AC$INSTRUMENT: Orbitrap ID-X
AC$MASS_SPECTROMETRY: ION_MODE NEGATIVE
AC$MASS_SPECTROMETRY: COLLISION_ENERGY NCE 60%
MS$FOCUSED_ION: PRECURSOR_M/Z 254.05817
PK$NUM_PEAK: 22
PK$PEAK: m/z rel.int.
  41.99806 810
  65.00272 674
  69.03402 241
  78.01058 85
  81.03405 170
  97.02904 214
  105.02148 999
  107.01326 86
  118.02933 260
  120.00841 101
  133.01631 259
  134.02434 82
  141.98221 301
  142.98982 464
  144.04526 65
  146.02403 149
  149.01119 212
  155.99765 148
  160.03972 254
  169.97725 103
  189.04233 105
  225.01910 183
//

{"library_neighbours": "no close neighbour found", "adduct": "[M-H]-", "candidate_formulas": "C7H15Cl2N5O (+0.3 ppm), C6H15ClN5O2P (+1.0 ppm), C10H16ClF2NS (-2.2 ppm), C12H14ClNO3 (-3.0 ppm); 10 CHNOPSFCl formulas within 5 ppm", "formula": "C12H14ClNO3", "fragments": "142.98982 C6H4ClO2-; 141.98221 C6H3ClO2-; 133.01631 C7H3NO2-; 65.00272 C4HO-; 41.99806 CNO-", "diagnostic_ions": "41.99806 = cyanate", "smiles": "c1c(C(=O)NC2CC2)cc(Cl)c(O)c1OCC"}
